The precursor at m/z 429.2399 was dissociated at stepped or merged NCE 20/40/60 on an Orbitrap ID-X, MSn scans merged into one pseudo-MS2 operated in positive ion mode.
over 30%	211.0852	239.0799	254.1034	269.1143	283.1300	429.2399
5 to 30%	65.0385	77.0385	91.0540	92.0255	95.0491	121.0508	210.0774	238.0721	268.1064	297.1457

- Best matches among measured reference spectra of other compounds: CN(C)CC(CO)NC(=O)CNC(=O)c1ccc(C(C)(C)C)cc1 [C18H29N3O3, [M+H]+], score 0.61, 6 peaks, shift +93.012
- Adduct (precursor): [M+H]+
- Formula: C25H28N6O
- Peaks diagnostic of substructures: 91.0540 = benzyl/tropylium, 77.0385 = phenyl
- Tentative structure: COc1ccc(Nc2nc(N3CCC(Cc4ccccc4)CC3)nc3c2cnn3C)cc1
- Which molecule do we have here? 6-(4-benzylpiperidin-1-yl)-N-(4-methoxyphenyl)-1-methyl-1H-pyrazolo[3,4-d]pyrimidin-4-amine
